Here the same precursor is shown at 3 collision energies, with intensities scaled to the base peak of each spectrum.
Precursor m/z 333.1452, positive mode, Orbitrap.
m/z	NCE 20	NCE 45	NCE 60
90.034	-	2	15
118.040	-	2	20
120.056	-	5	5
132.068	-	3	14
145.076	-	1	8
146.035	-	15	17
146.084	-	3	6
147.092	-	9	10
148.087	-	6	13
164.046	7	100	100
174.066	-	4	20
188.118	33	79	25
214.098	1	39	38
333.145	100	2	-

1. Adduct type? [M+H]+
2. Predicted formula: C18H16N6O
3. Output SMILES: Cc1cc(C)n(-c2ccc(NC(=O)c3[nH]nc4ncccc34)cc2)n1
